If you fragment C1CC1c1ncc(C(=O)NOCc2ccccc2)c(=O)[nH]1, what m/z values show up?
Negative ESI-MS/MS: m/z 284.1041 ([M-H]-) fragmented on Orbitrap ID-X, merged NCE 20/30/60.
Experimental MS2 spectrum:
41.9982 = 5
66.0346 = 15
106.0537 = 4
134.0487 = 6
135.0563 = 79
163.0513 = 5
176.0460 = 18
193.0486 = 100
284.1037 = 16
